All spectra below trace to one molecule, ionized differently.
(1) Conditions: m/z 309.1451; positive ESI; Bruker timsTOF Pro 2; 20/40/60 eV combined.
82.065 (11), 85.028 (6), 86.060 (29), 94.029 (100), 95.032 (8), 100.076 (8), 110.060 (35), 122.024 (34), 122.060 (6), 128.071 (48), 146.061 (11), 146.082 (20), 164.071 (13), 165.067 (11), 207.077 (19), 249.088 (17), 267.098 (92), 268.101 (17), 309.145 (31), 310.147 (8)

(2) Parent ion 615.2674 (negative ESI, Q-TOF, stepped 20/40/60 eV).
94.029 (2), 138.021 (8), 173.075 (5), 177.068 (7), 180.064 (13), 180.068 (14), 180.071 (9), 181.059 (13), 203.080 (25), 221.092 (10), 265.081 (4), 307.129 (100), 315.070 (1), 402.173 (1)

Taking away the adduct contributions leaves 308.1378 from 309.1451 as [M+H]+, 308.1373 from 615.2674 as [2M-H]-.
1. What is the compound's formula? C15H20N2O5
2. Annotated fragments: from the [2M-H]- precursor, 307.129 C15H19N2O5-, 221.092 C11H13N2O3-, 180.071 C12H8N2-, 177.068 C9H9N2O2-, 138.021 C6H4NO3-
3. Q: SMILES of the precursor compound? CC(C)Oc1cccnc1C(=O)N1CCOC(CC(=O)O)C1
4. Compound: 2-{4-[3-(propan-2-yloxy)pyridine-2-carbonyl]morpholin-2-yl}acetic acid
